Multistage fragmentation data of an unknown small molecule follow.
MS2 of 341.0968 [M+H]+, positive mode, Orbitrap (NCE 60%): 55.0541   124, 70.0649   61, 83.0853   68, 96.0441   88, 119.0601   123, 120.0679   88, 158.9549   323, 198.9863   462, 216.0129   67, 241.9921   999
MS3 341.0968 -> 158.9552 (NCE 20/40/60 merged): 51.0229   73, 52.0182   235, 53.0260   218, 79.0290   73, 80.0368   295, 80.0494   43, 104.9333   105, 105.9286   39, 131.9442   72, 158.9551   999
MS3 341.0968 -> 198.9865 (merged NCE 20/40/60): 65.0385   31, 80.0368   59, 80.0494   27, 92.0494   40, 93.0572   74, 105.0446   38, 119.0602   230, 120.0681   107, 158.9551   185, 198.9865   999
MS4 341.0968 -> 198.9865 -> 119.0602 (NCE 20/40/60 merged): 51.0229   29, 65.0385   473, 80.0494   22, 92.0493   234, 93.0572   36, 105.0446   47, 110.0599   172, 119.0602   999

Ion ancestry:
C14H22BrN4O+ -(C10H18N2O)-> C4H4BrN2+
C14H22BrN4O+ -(C7H14N2O)-> C7H8BrN2+ -(BrH)-> C7H7N2+
Question: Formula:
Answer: C14H21BrN4O
Question: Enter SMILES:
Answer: O=C(NC1CCCCC1)N1CC(Cn2cc(Br)cn2)C1
